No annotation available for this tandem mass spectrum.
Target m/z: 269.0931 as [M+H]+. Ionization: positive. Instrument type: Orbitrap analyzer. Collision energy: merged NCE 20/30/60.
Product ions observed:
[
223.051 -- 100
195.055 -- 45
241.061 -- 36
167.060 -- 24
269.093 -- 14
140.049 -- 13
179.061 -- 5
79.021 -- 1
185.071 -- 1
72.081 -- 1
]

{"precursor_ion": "C15H13N2O3+", "formula": "C15H12N2O3", "smiles": "CCOC(=O)c1c[nH]c2c(ccc3cccnc32)c1=O"}
